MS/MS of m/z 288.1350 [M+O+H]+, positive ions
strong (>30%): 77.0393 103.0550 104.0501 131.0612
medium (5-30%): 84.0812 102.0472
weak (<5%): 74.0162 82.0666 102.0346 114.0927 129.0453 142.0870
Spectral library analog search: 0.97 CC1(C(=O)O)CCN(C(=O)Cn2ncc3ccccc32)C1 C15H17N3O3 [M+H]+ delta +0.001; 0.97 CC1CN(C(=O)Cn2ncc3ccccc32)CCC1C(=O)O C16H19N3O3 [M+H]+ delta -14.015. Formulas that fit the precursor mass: C15H17N3O2 (+2.7 ppm), C7H21N5O4S (+5.1 ppm), C9H19F2N3O4 (-5.7 ppm), C11H23ClFNO3 (-8.3 ppm), C12H21N3O2S (-9.7 ppm); 18 CHNOPSFCl formulas within 10 ppm. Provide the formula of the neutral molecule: C15H17N3O2. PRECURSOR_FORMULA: C15H18N3O3+. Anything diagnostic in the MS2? 77.0393 = phenyl. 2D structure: O=C(NCC1CCOC1c1ccccc1)c1cc[nH]n1. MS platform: Bruker timsTOF Pro 2. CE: 60 eV. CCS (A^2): 165.4.
